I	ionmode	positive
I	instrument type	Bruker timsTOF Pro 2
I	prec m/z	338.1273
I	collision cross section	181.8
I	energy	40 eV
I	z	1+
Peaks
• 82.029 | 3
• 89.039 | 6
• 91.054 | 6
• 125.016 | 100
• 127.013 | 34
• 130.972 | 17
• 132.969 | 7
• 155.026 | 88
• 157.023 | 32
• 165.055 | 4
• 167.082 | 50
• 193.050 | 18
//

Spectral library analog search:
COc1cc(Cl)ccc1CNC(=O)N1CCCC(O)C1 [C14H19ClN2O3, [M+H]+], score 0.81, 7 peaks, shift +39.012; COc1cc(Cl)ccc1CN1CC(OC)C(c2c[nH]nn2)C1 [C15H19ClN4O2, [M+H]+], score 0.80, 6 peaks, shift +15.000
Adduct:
[M+H]+
Molecule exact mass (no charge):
337.1193
Empirical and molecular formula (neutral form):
C16H20ClN3O3
Identify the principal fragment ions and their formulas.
167.082 C8H11N2O2+, 155.026 C8H8ClO+, 125.016 C7H6Cl+
Structure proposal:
COc1cc(Cl)ccc1CNC(=O)NCc1cc(C(C)C)no1
